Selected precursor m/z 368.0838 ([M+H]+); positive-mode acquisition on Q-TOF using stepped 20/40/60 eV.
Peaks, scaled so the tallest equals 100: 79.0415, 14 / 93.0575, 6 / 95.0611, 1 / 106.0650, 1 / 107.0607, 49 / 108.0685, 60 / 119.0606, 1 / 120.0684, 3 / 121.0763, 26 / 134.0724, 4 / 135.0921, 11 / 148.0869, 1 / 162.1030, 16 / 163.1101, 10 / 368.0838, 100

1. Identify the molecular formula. C16H18ClN3O3S
2. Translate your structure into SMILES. COc1ccc(S(=O)(=O)N2CCN(c3ccncc3)CC2)cc1Cl
